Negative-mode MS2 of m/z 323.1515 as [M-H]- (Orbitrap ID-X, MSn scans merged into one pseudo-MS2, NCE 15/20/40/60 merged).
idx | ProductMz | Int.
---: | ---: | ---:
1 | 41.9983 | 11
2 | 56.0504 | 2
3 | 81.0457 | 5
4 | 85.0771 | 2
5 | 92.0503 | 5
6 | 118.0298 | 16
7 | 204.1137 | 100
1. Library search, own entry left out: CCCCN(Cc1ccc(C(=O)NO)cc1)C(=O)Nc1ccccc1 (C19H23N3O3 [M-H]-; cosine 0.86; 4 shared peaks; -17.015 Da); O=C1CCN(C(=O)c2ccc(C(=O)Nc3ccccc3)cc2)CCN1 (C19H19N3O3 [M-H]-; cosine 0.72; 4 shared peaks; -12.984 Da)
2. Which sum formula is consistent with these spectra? C18H20N4O2
3. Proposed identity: 1,4-Piperazinedicarboxanilide
4. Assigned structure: c1ccccc1NC(=O)N1CCN(C(=O)Nc2ccccc2)CC1
